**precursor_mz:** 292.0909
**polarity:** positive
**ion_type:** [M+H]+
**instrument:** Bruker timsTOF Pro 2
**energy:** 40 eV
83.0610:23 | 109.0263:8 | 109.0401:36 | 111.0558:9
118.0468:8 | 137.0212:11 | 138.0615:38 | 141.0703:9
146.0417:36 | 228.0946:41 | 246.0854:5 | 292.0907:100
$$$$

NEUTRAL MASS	291.0831
CANDIDATE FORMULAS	C11H12F3N3O3 (+1.9 ppm), C8H14ClN7O3 (-3.6 ppm), C9H9F4N7 (-6.6 ppm); 37 CHNOPSFCl formulas within 10 ppm
FORMULA	C11H12F3N3O3
FRAGMENTS	228.0946 C10H12F2N3O+; 146.0417 C6H6F2NO+; 137.0212 C5H4F3O+; 109.0401 C5H5N2O+; 83.0610 C4H7N2+
GROUPS	carboxylic acid, amide, pyrrolidine, imidazole, trifluoromethyl
SMILES	Cn1cncc1C(=O)N1CCC(C(=O)O)(C(F)(F)F)C1
NAME	1-(1-methyl-1H-imidazole-5-carbonyl)-3-(trifluoromethyl)pyrrolidine-3-carboxylic acid
